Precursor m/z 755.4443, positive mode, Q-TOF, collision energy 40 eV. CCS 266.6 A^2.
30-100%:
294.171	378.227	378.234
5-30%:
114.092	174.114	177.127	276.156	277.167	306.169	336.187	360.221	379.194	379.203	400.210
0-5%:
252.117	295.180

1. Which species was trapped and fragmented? [2M+H]+
2. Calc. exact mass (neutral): 377.2202
3. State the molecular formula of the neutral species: C21H31NO5
4. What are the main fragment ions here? 378.227 C21H32NO5+; 360.221 C21H30NO4+; 294.171 C16H24NO4+; 177.127 C12H17O+; 174.114 C8H16NO3+; 114.092 C6H12NO+
5. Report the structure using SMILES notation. C1CC(N(CCC(=O)O)C(=O)C(C)Oc2cc(C)ccc2C(C)C)CCO1
